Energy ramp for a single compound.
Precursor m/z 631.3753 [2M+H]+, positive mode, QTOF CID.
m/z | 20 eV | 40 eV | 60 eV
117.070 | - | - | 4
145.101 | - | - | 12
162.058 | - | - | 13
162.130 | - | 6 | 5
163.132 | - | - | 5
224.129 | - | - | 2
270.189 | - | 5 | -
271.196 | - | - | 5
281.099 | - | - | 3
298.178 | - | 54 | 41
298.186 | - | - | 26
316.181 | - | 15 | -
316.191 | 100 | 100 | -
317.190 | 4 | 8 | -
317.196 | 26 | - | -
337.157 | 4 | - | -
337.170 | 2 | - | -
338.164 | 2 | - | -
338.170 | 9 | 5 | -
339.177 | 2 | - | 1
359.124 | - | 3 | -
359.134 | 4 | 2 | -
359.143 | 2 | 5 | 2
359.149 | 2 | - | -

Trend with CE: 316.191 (C19H26NO3+) dominant early, 298.178 (C19H24NO2+) dominant late.
Anyone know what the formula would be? C19H25NO3
Please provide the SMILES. O=C(O)C1CCC(C(=O)N2CCC(Cc3ccccc3)C2)CC1
Give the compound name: (1r,4r)-4-(3-benzylpyrrolidine-1-carbonyl)cyclohexane-1-carboxylic acid
